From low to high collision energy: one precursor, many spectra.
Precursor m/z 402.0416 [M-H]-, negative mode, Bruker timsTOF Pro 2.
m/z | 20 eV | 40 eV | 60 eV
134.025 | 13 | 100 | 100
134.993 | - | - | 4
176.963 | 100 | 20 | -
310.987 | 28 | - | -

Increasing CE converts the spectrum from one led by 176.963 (C5H3Cl2N2O-) to one led by 134.025 (C7H4NO2-).
{"fragments": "310.987 C12H7Cl2N3O3-; 176.963 C5H3Cl2N2O-; 134.025 C7H4NO2-", "formula": "C19H15Cl2N3O3", "smiles": "c1(=O)c(Cl)c(Cl)cnn1CC(=O)Nc1ccc(OCc2ccccc2)cc1"}
